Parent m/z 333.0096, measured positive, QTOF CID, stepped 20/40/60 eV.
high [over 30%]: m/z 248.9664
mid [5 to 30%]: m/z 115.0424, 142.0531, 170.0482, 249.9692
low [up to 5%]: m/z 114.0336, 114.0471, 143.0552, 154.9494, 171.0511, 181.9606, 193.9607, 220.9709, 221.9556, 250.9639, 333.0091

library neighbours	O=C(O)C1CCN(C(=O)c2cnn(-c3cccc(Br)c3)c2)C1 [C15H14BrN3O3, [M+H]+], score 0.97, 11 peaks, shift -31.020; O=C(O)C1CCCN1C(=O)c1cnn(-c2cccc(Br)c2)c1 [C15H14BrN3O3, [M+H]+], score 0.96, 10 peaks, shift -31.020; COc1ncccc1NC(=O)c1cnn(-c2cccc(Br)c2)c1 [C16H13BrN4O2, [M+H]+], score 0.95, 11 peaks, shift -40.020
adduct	[M+H]+
formula	C12H9BrN6O
groups	amide, benzene ring, pyrazole, aryl bromide
smiles	O=C(Nc1nnc[nH]1)c1cnn(-c2ccc(Br)cc2)c1
